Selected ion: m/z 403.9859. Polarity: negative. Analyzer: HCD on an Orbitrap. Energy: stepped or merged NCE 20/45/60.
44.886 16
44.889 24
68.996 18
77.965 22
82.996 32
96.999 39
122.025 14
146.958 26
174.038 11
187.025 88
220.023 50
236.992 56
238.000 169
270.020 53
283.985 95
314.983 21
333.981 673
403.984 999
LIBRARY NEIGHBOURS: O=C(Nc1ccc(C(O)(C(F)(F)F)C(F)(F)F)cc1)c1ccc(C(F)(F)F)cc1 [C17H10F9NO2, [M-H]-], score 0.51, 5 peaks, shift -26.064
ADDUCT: [M-H]-
CANDIDATE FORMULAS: C13H9F6NO3S2 (+0.9 ppm), C8H13ClF4N3O5PS (-1.6 ppm), C16H15Cl2FNO2PS (+2.4 ppm), C15H6Cl2FN7O2 (-3.0 ppm), C11H6F6N3O5P (-4.3 ppm); 102 CHNOPSFCl formulas within 5 ppm
FORMULA: C13H9F6NO3S2
SMILES: O=S(=O)(Nc1ccc(C(O)(C(F)(F)F)C(F)(F)F)cc1)c1cccs1
